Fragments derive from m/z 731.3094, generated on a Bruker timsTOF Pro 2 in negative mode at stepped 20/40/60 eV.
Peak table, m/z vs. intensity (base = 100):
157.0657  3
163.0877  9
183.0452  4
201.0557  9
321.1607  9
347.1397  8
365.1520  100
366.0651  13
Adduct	[2M-H]-
Formula	C21H22N2O4
Fragments	365.1520 C21H21N2O4-, 347.1397 C21H19N2O3-, 321.1607 C20H21N2O2-, 201.0557 C12H9O3-, 163.0877 C9H11N2O-
Smiles	CN(C)C(=O)c1cccc(NC(=O)CC2(C(=O)O)Cc3ccccc3C2)c1
